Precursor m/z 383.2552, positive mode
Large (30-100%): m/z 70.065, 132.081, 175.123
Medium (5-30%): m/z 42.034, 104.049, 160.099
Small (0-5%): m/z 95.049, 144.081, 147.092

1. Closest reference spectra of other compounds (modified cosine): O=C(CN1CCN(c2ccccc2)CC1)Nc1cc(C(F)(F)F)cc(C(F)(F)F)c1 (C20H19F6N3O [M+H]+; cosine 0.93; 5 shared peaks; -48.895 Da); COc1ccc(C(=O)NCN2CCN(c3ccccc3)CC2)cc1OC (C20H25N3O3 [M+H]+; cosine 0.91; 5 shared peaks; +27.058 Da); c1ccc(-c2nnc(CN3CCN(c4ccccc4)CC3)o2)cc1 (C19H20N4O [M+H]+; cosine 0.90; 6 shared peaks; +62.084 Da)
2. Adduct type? [M+H]+
3. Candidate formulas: C21H30N6O (-0.5 ppm), C23H33F3O (-1.1 ppm), C13H34N8O3S (+1.2 ppm), C13H32ClFN10 (-1.2 ppm); 19 CHNOPSFCl formulas within 5 ppm
4. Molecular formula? C21H30N6O
5. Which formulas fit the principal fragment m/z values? 175.123 C11H15N2+, 132.081 C9H10N+, 70.065 C4H8N+
6. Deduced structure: Cn1nccc1C1CN(C(=O)CCN2CCN(c3ccccc3)CC2)CC1N
7. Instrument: Orbitrap ID-X
8. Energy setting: 60% (normalized)
